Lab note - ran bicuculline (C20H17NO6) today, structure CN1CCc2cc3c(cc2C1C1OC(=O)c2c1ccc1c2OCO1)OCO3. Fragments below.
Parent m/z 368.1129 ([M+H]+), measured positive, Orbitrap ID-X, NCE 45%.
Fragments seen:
44.0495 (154, C2H6N+), 190.0863 (316, C11H12NO2+), 249.0547 (467, C16H9O3+), 261.0546 (146, C17H9O3+), 277.0496 (999, C17H9O4+), 279.0653 (212, C17H11O4+), 289.0497 (107, C18H9O4+), 307.0602 (825, C18H11O5+)
